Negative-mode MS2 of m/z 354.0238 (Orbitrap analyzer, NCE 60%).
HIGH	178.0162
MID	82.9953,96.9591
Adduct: [M+Cl]-
Neutral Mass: 319.0546
Candidate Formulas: C15H14ClN3OS (-0.7 ppm), C9H15F2NO7S (+2.1 ppm), C12H9N5O6 (-2.8 ppm), C8H11ClFN9S (+4.2 ppm); 33 CHNOPSFCl formulas within 5 ppm
Formula: C15H14ClN3OS
Smiles: OC(CCNc1ncnc2ccc(Cl)cc12)c1ccsc1
